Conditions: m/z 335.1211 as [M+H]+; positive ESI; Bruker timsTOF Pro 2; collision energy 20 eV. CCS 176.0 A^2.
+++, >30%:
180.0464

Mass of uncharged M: 334.1129. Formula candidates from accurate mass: C17H16F2N2O3 (+2.8 ppm), C10H13F3N8O2 (+7.4 ppm), C22H16F2O (-9.3 ppm), C11H21ClF2N2O5 (+9.3 ppm); 75 CHNOPSFCl formulas within 10 ppm. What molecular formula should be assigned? C17H16F2N2O3. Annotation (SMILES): c1(F)ccc(OCC)c(NC(=O)c2ccc(F)c(NC(C)=O)c2)c1.
